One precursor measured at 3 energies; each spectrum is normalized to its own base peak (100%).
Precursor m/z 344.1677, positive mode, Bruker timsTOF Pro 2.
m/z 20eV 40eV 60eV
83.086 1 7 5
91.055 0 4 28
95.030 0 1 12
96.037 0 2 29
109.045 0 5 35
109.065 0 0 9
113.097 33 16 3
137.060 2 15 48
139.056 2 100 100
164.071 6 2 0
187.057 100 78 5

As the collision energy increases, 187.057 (C9H9F2O2+) gives way to 139.056 (C8H8FO+) as the dominant ion.
Fragmented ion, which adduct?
[M+H]+
MolecularFormula:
C17H23F2NO4
Any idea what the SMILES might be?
COc1ccc(CNC(=O)C2OCCC2C(C)C)c(OC(F)F)c1
